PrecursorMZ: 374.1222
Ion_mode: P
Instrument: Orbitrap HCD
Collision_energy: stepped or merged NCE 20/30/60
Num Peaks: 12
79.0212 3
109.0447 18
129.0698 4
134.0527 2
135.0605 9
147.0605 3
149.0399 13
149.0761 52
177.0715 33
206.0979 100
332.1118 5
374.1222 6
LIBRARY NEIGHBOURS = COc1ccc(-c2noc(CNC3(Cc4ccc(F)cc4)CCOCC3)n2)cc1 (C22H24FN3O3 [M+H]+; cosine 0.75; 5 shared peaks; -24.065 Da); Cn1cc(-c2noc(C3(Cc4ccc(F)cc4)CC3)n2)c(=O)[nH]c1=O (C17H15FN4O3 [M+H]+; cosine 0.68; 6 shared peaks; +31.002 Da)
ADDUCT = [M+H]+
FORMULA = C20H20FNO3S
SMILES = CC(=O)Oc1cc2c(s1)CCN(C(C(=O)C1CC1)c1ccccc1F)C2
NAME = Prasugrel
